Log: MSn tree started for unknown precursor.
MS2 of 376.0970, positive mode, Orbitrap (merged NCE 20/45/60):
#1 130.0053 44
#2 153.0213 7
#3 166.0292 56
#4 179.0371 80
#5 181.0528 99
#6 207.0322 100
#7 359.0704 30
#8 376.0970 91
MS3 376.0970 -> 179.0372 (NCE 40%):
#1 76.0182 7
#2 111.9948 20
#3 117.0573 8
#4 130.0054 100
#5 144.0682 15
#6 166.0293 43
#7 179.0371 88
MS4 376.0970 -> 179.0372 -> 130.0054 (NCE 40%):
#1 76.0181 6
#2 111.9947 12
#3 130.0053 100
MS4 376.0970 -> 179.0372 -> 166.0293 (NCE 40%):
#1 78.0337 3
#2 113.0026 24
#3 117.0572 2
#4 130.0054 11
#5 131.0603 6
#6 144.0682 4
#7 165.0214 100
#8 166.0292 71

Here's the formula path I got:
C17H16ClFN5O2+ -(C8H8FN3O2)-> C9H8ClN2+ -(CH)-> C8H7ClN2+
Adduct: [M+H]+
Formula: C17H15ClFN5O2
Smiles: CCc1nc2ccc(Cl)cn2c1C(=O)Nc1ccc(F)c(NC(N)=O)c1
